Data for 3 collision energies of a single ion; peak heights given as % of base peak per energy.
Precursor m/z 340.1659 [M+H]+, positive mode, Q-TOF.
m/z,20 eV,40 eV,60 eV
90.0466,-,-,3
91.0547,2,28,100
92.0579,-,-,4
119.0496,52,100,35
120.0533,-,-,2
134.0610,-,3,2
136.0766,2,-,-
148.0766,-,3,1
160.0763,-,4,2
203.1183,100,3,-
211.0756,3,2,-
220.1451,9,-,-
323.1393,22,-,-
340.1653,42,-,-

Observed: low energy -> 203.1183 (C12H15N2O+) base peak; high energy -> 91.0547 (C7H7+) base peak.
Question: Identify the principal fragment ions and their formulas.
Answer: 323.1393 C19H19N2O3+; 203.1183 C12H15N2O+; 119.0496 C8H7O+; 91.0547 C7H7+
Question: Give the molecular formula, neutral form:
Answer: C19H21N3O3
Question: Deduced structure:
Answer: NC(=O)c1ccccc1OCc1cccc(C(=O)N2CCC(N)C2)c1
